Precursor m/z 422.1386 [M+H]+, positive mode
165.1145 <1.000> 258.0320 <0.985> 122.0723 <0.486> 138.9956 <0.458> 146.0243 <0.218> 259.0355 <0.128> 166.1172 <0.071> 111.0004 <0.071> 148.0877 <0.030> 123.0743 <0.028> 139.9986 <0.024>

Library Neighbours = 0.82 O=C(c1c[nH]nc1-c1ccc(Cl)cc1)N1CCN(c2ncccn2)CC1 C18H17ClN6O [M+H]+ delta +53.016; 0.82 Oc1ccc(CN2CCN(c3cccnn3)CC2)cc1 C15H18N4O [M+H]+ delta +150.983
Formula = C22H20ClN5O2
Smiles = O=C(Nc1ccccc1C(=O)N1CCN(c2ncccn2)CC1)c1ccc(Cl)cc1
Instrument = Bruker timsTOF Pro 2
Collision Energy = 20/40/60 eV combined
Ccs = 189.7
